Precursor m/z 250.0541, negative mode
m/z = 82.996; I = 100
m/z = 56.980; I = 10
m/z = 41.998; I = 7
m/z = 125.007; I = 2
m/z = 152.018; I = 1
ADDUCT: [M-H]-
FORMULA: C12H13NO3S
FRAGMENTS: 82.996 C4H3S-; 41.998 CNO-
SMILES: O=C(O)C1CC2CCC1N2C(=O)c1ccsc1
INSTRUMENT: Orbitrap ID-X
COLLISION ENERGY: NCE 60%
